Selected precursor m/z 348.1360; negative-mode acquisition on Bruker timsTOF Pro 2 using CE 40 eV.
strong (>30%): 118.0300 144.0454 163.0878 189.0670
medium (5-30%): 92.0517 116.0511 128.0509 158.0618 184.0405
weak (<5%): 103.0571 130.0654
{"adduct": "[M-H]-", "precursor_ion": "C20H18N3O3-", "formula": "C20H19N3O3", "groups": "amide, benzene ring, pyridine", "smiles": "CCNC(=O)c1cccc(NC(=O)Cn2c(=O)ccc3ccccc32)c1", "name": "N-ethyl-3-[2-(2-oxo-1,2-dihydroquinolin-1-yl)acetamido]benzamide"}
